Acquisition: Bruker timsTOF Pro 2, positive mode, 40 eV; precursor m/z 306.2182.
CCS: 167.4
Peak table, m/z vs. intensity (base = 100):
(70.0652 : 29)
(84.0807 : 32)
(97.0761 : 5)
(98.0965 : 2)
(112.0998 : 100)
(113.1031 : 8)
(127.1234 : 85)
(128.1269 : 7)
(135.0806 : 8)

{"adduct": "[M+H]+", "neutral_mass": "305.2103", "precursor_ion": "C17H28N3O2+", "fragments": "127.1234 C7H15N2+, 112.0998 C6H12N2+, 84.0807 C5H10N+", "formula": "C17H27N3O2", "rdbe": "6", "groups": "amide, methoxy, tertiary amine, benzene ring, piperazine", "smiles": "COc1cccc(CCNC(=O)CN2CCN(C)CC2C)c1"}
